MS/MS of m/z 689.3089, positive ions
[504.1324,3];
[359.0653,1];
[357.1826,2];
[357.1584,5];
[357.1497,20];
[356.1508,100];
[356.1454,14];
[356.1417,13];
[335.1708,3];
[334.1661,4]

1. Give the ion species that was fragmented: [2M+Na]+
2. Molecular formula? C16H20FN5O2
3. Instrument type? Bruker timsTOF Pro 2
4. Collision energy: 20 eV
5. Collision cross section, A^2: 269.8
